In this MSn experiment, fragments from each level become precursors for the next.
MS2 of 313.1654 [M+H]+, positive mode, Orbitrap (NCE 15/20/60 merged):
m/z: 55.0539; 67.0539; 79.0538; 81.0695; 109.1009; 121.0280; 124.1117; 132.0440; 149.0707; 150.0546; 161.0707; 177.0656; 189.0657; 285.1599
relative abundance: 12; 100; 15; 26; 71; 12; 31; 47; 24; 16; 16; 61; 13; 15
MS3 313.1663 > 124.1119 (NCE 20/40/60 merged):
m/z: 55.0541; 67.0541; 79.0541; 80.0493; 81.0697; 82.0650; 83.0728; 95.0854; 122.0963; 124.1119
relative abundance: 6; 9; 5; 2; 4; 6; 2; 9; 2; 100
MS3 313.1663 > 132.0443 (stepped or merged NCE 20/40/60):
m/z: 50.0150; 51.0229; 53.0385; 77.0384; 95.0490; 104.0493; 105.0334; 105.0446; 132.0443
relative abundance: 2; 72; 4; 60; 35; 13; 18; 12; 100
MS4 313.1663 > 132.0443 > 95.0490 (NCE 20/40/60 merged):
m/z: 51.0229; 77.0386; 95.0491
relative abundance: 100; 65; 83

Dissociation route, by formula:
C17H21N4O2+ -(C9H7N3O2)-> C8H14N+
Formula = C17H20N4O2
Smiles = C1=C(CCNC(=O)Cn2nnc3ccccc3c2=O)CCCC1
